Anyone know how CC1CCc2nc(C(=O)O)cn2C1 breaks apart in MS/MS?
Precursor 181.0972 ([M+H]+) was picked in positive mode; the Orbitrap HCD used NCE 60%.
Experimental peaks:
- ABUNDANT (30-100%): 80.037 / 93.045 / 121.039 / 121.076 / 125.034 / 139.050 / 181.097
- LESS ABUNDANT (5-30%): 52.018 / 66.034 / 79.029 / 107.024 / 108.032 / 126.042 / 135.092 / 163.087
